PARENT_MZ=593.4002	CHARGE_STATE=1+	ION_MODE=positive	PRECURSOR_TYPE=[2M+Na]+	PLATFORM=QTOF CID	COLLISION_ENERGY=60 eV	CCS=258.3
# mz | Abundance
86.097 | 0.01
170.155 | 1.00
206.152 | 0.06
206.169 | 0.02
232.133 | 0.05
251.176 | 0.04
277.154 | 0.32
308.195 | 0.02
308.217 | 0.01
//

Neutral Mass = 285.2052
Formula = C14H27N3O3
Name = 3-methyl-1-(3-{[(oxan-2-yl)methyl](propyl)amino}propanoyl)urea
Smiles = CCCN(CCC(=O)NC(=O)NC)CC1CCCCO1
